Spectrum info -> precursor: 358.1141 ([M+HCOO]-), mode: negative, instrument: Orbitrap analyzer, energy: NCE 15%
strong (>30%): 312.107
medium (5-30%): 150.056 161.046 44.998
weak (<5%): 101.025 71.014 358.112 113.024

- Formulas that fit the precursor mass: C14H19NO7 (-0.8 ppm), C8H20FN7OS2 (+1.3 ppm), C10H16ClN9O (-2.4 ppm), C12H25Cl2N3S (+4.1 ppm), C11H20FNO8 (-4.5 ppm); 20 CHNOPSFCl formulas within 5 ppm
- Neutral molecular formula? C14H19NO7
- Proposed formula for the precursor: C15H20NO9-
- Any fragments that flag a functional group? 113.024 = hexuronic-acid or hexose ring fragment
- Which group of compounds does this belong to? Lipids and lipid-like molecules > Fatty Acyls > Fatty acyl glycosides
- Structural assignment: OC1C(CO)OC(OC(C(N)=O)c2ccccc2)C(O)C1O
